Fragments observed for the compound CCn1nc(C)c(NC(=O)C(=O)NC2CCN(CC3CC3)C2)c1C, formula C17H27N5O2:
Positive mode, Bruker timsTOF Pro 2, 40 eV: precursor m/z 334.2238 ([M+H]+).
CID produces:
#1 166.0982;999
#2 167.1134;462
#3 125.0715;321
#4 220.1451;228
#5 113.0710;168
#6 280.1774;124
#7 138.0666;102
#8 140.1187;60
CCS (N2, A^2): 191.9
